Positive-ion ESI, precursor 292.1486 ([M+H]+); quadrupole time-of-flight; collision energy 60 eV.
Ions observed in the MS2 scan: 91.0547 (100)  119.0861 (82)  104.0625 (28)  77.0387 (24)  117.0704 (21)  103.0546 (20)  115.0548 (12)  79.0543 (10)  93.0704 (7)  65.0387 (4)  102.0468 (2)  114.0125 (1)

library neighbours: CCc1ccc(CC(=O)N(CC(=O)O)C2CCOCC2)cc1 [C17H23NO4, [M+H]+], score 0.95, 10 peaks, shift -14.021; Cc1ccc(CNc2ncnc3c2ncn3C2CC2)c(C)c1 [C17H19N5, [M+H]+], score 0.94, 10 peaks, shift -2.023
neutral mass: 291.1405
candidate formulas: C10H16F3N7 (-2.1 ppm), C15H21N3OS (+2.7 ppm), C20H18FN (-3.4 ppm), C12H19F2N3O3 (+6.4 ppm), C9H21ClF3N5 (-8.4 ppm); 21 CHNOPSFCl formulas within 10 ppm
formula: C15H21N3OS
fragments: 119.0861 C9H11+; 117.0704 C9H9+; 104.0625 C8H8+; 103.0546 C8H7+; 93.0704 C7H9+; 91.0547 C7H7+; 77.0387 C6H5+
smiles: CCCn1c(CO)nnc1SCc1ccc(C)c(C)c1
